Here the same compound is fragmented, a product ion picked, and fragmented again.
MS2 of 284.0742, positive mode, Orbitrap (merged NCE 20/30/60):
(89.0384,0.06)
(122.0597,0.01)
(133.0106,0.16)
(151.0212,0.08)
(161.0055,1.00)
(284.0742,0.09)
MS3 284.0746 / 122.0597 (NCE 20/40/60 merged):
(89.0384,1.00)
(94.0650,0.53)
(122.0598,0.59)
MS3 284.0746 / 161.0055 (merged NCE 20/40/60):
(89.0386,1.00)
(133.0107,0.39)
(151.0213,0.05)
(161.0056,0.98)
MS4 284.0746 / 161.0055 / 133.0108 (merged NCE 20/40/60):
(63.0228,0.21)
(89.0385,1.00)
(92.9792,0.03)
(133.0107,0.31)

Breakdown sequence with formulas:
C16H14NO2S+, minus C9H6OS gives C7H8NO+
C16H14NO2S+, minus C7H9NO gives C9H5OS+, minus CO gives C8H5S+
- which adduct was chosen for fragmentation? [M+H-H2O]+
- Which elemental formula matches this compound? C16H15NO3S
- Can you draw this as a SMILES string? CC(O)(CNC(=O)c1cc2ccccc2s1)c1ccco1
